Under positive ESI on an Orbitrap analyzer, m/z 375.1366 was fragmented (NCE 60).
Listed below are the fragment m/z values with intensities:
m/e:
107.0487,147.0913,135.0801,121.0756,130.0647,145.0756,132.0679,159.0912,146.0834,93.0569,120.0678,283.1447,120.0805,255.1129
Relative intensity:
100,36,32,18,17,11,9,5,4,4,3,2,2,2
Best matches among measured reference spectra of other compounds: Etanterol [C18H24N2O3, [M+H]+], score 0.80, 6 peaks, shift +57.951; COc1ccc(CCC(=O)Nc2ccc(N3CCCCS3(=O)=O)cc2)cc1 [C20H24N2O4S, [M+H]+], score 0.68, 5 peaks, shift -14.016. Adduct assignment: [M+H]+. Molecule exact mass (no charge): 374.1300. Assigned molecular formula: C19H22N2O4S. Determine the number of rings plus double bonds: 10. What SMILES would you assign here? CCOc1ccc(CC(=O)Nc2ccc(N3CCCS3(=O)=O)cc2)cc1.
